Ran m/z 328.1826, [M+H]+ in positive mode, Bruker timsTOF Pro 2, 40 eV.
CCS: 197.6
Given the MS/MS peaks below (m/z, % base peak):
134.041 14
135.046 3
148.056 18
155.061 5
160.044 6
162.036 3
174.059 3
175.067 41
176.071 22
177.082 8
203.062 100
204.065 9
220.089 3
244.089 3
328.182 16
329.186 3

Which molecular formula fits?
C19H22FN3O
Canonical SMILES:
Cn1cc(-c2ccc(F)c(C(=O)NC3CC3C3CCCC3)c2)cn1
Common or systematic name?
N-(2-cyclopentylcyclopropyl)-2-fluoro-5-(1-methyl-1H-pyrazol-4-yl)benzamide
